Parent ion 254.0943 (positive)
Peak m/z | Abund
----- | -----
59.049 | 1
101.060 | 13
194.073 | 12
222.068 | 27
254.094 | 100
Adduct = [M+H]+
Formula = C13H16ClNO2
Fragments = 222.068 C12H13ClNO+; 194.073 C11H13ClN+; 101.060 C5H9O2+
Neutral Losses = CH4O (methanol) to 222.068
Groups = ester, methoxy, secondary amine, benzene ring, piperidine, aryl chloride
Smiles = COC(=O)C1CCNCC1c1ccc(Cl)cc1
Instrument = Orbitrap ID-X
Collision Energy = 20% (normalized)
